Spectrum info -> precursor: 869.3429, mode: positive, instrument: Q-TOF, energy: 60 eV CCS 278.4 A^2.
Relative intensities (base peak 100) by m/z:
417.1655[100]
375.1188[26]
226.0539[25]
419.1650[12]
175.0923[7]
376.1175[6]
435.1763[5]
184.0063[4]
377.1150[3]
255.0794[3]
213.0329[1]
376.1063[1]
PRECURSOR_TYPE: [2M+H]+. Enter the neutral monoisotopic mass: 434.1676. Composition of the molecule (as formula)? C22H27FN2O4S. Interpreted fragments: 184.0063 C7H6NO3S+; 175.0923 C12H12F+. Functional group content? amide; alcohol; sulfonamide; benzene ring; piperidine; aryl fluoride. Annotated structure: CC(C)NS(=O)(=O)c1cccc(C(=O)N2CCC(O)(Cc3ccccc3F)CC2)c1. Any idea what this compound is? 3-{4-[(2-fluorophenyl)methyl]-4-hydroxypiperidine-1-carbonyl}-N-(propan-2-yl)benzene-1-sulfonamide.
